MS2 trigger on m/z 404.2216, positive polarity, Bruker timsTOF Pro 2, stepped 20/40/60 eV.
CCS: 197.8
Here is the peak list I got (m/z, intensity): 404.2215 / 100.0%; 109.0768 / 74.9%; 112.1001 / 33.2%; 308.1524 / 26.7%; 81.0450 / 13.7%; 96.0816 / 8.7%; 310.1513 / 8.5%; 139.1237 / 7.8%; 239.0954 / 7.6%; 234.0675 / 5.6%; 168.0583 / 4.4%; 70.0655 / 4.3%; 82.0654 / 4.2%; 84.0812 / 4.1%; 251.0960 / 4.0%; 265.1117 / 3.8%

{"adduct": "[M+H]+", "precursor_ion": "C21H31ClN5O+", "fragments": "308.1524 C16H23ClN3O+, 112.1001 C6H12N2+, 109.0768 C6H9N2+, 96.0816 C6H10N+, 81.0450 C4H5N2+", "formula": "C21H30ClN5O", "groups": "amide; tertiary amine; benzene ring; imidazole; aryl chloride", "smiles": "CCn1ccnc1CN1CCCN(C(C)C(=O)Nc2cccc(Cl)c2C)CC1", "name": "N-(3-chloro-2-methylphenyl)-2-{4-[(1-ethyl-1H-imidazol-2-yl)methyl]-1,4-diazepan-1-yl}propanamide"}
